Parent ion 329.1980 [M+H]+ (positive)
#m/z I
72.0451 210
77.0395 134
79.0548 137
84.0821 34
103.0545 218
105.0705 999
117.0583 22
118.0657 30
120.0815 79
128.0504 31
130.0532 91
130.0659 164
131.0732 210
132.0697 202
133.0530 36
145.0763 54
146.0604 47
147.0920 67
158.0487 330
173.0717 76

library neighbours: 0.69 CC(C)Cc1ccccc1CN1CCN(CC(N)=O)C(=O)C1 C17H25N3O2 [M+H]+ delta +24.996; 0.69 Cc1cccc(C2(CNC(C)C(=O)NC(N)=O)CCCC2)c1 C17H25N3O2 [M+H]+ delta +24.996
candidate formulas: C12H30Cl2N6 (-0.5 ppm), C18H24N4O2 (+2.4 ppm), C12H29ClN4O4 (+9.1 ppm); 30 CHNOPSFCl formulas within 10 ppm
formula: C18H24N4O2
smiles: c1(Cc2noc(C3CCN(C(=O)N(C)C)CC3)n2)ccccc1C
instrument: Bruker timsTOF Pro 2
collision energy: 60 eV
ccs: 173.2
